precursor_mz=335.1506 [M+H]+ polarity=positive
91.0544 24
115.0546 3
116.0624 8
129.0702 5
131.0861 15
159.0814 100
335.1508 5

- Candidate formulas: C19H18N4O2 (+1.0 ppm), C19H26OS2 (+2.4 ppm), C18H23ClN2O2 (-4.4 ppm); 58 CHNOPSFCl formulas within 10 ppm
- Best-fit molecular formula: C19H18N4O2
- Hallmark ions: 91.0544 = benzyl/tropylium
- Ring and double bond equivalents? 13
- Present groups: amide, benzene ring, pyridine
- Inferred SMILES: c1(-c2noc(CNC(=O)c3ccc4c(c3)CCCC4)n2)ccccn1
- Instrument: Bruker timsTOF Pro 2
- CE: 20/40/60 eV combined
- CCS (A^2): 191.7
